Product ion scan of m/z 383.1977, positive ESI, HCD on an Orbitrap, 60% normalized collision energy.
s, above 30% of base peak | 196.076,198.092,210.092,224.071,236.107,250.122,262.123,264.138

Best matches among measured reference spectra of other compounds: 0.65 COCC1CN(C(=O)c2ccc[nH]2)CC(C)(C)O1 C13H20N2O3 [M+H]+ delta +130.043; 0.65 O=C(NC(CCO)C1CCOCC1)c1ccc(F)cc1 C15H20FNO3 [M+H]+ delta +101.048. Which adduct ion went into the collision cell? [M+H]+. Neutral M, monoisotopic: 382.1893. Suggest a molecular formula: C22H26N2O4. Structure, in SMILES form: CC=C1CN2CCC34C(=Nc5ccc(OC)cc53)C2CC1C4(CO)C(=O)OC. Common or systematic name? Nerbobscurine.
